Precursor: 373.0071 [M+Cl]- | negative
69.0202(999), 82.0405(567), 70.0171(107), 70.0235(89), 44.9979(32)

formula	C13H15BrN4O2
precursor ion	C13H15BrClN4O2-
groups	amide, methoxy, benzene ring, aryl bromide
smiles	c1(C)nncn1CCNC(=O)c1cc(Br)cc(OC)c1
instrument	Orbitrap ID-X
collision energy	60% (normalized)
